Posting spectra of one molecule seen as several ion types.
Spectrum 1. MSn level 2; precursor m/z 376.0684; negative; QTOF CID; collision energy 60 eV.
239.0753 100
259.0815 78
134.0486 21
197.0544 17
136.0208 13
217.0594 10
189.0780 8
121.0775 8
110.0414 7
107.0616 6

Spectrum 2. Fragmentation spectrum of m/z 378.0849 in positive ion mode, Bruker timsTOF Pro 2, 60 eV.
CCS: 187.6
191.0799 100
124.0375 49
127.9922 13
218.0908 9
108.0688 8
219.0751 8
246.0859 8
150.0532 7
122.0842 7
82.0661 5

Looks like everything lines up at 377.0757 from 376.0684 as [M-H]-; 377.0776 from 378.0849 as [M+H]+ neutral.
Formula: C13H14F3N5O3S
Fragments: from the [M-H]- precursor, 217.0594 C9H8F3N2O-; 121.0775 C7H9N2-; 107.0616 C6H7N2-
Smiles: COC(=O)c1nsc(NC(=O)Cc2c(C)nn(CC(F)(F)F)c2C)n1
Name: methyl 5-{2-[3,5-dimethyl-1-(2,2,2-trifluoroethyl)-1H-pyrazol-4-yl]acetamido}-1,2,4-thiadiazole-3-carboxylate
